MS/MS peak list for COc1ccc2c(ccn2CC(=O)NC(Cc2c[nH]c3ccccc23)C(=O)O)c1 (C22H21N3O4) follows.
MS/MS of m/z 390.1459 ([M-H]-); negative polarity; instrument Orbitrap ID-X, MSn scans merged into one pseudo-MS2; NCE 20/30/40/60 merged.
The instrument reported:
+++ [30-100%] at m/z 74.024 [C2H4NO2-], 116.050 [C8H6N-], 131.037 [C8H5NO-], 159.092 [C10H11N2-], 203.081 [C11H11N2O2-], 390.144 [C22H20N3O4-].
++ [5-30%] at m/z 41.998 [CNO-], 72.009 [C2H2NO2-], 142.066 [C10H8N-], 146.060 [C9H8NO-], 217.097 [C12H13N2O2-], 261.086 [C13H13N2O4-], 346.154 [C21H20N3O2-].
+ [0-5%] at m/z 130.066 [C9H8N-], 144.045 [C9H6NO-], 160.076 [C10H10NO-], 186.055 [C11H8NO2-].
